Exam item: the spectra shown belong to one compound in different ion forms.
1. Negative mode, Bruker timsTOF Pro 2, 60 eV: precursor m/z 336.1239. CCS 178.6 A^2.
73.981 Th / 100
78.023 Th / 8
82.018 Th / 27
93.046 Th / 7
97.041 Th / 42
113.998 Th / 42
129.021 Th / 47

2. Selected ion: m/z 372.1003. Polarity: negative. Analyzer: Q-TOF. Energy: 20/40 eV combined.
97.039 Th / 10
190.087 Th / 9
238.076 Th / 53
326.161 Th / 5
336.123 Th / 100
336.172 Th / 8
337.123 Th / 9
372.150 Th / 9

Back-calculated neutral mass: 337.1312 from 336.1239 as [M-H]-, 337.1309 from 372.1003 as [M+Cl]-.
Neutral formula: C15H20ClN5O2. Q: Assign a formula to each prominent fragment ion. from the [M+Cl]- precursor, 336.123 C15H19ClN5O2-; 97.039 C4H5N2O-. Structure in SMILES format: CCc1n[nH]c(C(=O)NC2CCCC2Oc2cnn(C)c2)c1Cl.
